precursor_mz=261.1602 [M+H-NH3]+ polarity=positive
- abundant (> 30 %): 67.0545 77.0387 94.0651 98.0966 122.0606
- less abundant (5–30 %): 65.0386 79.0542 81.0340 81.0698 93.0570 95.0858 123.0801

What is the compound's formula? C15H23N3O2
What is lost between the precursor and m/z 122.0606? C8H13NO
Double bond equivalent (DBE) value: 6
What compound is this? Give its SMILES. Cc1cc(C)c(C(=O)NC2(CC(N)=O)CCCCC2)[nH]1
MS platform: Bruker timsTOF Pro 2
Which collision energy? 60 eV
Collision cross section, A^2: 159.8
